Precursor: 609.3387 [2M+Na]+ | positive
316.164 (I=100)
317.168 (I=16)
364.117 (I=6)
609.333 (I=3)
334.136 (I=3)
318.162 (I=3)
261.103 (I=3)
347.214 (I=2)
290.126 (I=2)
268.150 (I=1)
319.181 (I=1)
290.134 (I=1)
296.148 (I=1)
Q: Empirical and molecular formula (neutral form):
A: C15H23N3O3
Q: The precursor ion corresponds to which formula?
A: C30H46N6NaO6+
Q: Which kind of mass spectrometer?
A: Bruker timsTOF Pro 2
Q: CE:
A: 20 eV
Q: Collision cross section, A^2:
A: 248.1
